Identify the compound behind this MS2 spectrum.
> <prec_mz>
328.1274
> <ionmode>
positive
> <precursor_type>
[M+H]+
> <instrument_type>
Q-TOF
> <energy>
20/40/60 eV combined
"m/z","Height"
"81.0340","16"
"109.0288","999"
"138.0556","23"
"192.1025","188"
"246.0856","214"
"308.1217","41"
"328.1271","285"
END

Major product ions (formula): 246.0856 C10H11F3N3O+; 192.1025 C11H14NO2+; 109.0288 C6H5O2+. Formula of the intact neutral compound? C15H16F3N3O2. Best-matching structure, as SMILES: n1c(C(F)(F)F)ccn1C1CCN(C(=O)c2occc2C)CC1.
